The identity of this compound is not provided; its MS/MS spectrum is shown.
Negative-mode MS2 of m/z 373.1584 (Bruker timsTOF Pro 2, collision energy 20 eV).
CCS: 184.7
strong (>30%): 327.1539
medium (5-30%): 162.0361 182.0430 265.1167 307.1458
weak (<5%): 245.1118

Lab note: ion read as [M+HCOO]-, so M = 373.1584 - 44.9982 = 328.1602 Da.
Mass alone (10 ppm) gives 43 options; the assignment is C16H22F2N2O3, error +1.1 ppm, RDBE 6.
Going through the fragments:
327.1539 C16H21F2N2O3-, loss of formic acid from the adduct (CH2O2)
307.1458 C16H20FN2O3-, loss of CH3FO2
265.1167 C14H15F2N2O-, loss of C3H8O4
245.1118 C11H15F2N2O2-, loss of C6H8O3
182.0430 C9H6F2NO-, loss of C8H17NO4
162.0361 C9H5FNO-, loss of C8H18FNO4
Structural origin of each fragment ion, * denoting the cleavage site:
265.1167 *C1CCCN(C(=O)NC(C)c2cccc(F)c2F)C1
182.0430 *C(=O)NC(C)c1cccc(F)c1F
Best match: CC(NC(=O)N1CCCC(OCCO)C1)c1cccc(F)c1F [C16H22F2N2O3]
